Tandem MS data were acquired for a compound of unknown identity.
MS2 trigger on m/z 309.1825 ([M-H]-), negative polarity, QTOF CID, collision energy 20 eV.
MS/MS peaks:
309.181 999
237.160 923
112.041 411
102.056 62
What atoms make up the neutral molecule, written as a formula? C16H26N2O4
Contained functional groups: carboxylic acid; amide; lactam
Substance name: 3-{N-methyl-1-[1-(4-methylcyclohexyl)-5-oxopyrrolidin-3-yl]formamido}propanoic acid
Give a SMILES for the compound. CC1CCC(N2CC(C(=O)N(C)CCC(=O)O)CC2=O)CC1
